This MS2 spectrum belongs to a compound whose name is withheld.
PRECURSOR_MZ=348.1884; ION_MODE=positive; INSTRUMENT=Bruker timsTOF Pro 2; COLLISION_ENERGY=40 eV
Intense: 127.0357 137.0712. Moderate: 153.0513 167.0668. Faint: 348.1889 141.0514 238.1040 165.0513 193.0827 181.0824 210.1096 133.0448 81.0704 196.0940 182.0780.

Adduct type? [M+H]+. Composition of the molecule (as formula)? C19H23F2N3O. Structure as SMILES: Cc1nn(C)c(C)c1C(=O)N1CCC(Cc2ccc(F)c(F)c2)CC1. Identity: 4-[(3,4-difluorophenyl)methyl]-1-(1,3,5-trimethyl-1H-pyrazole-4-carbonyl)piperidine.
